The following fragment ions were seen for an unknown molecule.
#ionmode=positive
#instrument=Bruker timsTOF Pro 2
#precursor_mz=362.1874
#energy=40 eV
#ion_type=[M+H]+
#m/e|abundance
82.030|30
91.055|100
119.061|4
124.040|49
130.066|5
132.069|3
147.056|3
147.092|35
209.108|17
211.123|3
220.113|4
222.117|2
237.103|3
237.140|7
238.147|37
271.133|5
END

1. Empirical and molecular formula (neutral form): C22H23N3O2
2. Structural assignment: Cc1noc(C)c1C(=O)N1CCCN(Cc2ccccc2)c2ccccc21
